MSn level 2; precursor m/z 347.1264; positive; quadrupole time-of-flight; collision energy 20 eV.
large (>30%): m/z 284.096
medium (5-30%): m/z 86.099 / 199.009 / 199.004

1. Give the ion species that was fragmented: [M+NH4]+
2. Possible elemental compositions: C14H19NO6S (-2.2 ppm), C12H16ClF4N3O (+2.3 ppm), C10H13ClFN9O (+3.1 ppm), C12H19ClF3N3S (-4.4 ppm), C9H14F3N5O5 (-6.5 ppm); 60 CHNOPSFCl formulas within 10 ppm
3. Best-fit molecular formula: C14H19NO6S
4. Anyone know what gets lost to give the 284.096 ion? CH5NO2
5. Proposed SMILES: c12cc(C)c(S(=O)(=O)NC(C(=O)O)C(C)CC)cc1OCO2
